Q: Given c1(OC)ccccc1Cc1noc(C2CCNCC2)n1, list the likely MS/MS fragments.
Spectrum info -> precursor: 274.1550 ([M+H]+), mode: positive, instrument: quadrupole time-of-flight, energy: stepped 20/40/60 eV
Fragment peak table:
m=91.055 i=999 [C7H7+] / m=121.065 i=650 [C8H9O+] / m=274.155 i=577 [C15H20N3O2+] / m=112.076 i=167 /
m=163.087 i=131 [C9H11N2O+] / m=93.070 i=78 [C7H9+] / m=84.081 i=73 [C5H10N+] / m=94.066 i=61 /
m=65.039 i=55 [C5H5+] / m=148.063 i=52 [C8H8N2O+] / m=77.039 i=47 [C6H5+] / m=132.068 i=33 [C8H8N2+] /
m=164.071 i=25 / m=119.061 i=23 [C7H7N2+] / m=134.060 i=21 [C8H8NO+]
CCS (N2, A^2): 161.7
